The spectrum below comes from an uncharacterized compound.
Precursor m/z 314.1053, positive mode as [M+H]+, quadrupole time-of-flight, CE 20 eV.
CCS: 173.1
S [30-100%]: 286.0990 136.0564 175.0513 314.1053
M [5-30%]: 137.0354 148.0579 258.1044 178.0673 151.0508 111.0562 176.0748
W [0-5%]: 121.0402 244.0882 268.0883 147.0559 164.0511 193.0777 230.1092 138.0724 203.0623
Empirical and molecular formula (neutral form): C15H12FN5O2
Present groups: amide, phenol, benzene ring, pyridine, aryl fluoride
Canonical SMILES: Cc1c(C(=O)Nc2ncccc2O)nnn1-c1ccc(F)cc1
